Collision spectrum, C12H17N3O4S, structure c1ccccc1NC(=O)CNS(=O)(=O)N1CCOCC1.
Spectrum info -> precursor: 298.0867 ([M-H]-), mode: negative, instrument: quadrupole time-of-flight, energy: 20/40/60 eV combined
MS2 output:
211.0188 : 999 (C8H7N2O3S-), 298.0883 : 155 (C12H16N3O4S-), 91.9815 : 97 (CH2NO2S-), 64.9714 : 57 (HO2S-), 92.0511 : 37 (C6H6N-)
Collision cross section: 169.2
